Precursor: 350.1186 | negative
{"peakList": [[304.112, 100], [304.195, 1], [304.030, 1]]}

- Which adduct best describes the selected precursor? [M+HCOO]-
- Neutral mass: 305.1198
- Molecular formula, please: C15H19N3O2S
- Peak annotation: 304.112 C15H18N3O2S-
- Which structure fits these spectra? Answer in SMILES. N(CC1(CC)CCC1)C(=O)c1cnc2c(c1)NC(=O)CS2
- MS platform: Orbitrap ID-X
- Energy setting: 15% (normalized)
